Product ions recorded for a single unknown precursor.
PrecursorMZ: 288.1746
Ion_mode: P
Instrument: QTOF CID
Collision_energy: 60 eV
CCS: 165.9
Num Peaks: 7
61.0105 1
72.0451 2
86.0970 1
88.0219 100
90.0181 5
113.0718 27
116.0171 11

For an [M+H]+ ion, the uncharged species has mass 288.1746 - 1.0073 = 287.1673 Da.
How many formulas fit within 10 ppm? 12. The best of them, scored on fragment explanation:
C11H19F2N7 +1.1 ppm, 8%
C13H25N3O2S +2.0 ppm, 97%
C13H22FN3O3 +9.8 ppm, 24%
Fragment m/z 88.0219 (C3H6NS+) is derivable from C13H25N3O2S only; C13H22FN3O3 lacks the atoms for it.
Fragment-based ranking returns C13H25N3O2S; error = +2.0 ppm, RDBE = 3.
With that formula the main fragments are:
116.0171 C4H6NOS+, loss of C9H20N2O
113.0718 C5H9N2O+, loss of C8H17NOS
88.0219 C3H6NS+, loss of C10H20N2O2
Substructures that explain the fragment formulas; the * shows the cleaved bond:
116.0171 *CN1CSCC1=O
The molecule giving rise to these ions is CC(C)N(CCNC(=O)CN1CSCC1=O)C(C)C (C13H25N3O2S).
